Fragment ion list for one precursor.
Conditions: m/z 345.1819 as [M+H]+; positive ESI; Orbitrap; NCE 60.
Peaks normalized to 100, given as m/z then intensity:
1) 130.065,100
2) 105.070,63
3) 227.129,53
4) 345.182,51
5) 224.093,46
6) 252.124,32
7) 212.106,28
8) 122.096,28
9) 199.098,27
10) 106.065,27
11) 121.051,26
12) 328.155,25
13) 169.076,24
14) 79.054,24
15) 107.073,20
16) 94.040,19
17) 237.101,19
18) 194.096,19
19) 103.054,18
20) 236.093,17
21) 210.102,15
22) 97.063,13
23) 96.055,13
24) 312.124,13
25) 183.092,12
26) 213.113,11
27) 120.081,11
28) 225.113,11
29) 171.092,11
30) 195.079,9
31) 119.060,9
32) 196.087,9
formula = C20H20N6
groups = aniline nitrogen; benzene ring; pyrazole; pyrimidine
smiles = Cc1ccc(Nc2nc(Nc3ccccc3)nc3c2cnn3C)c(C)c1
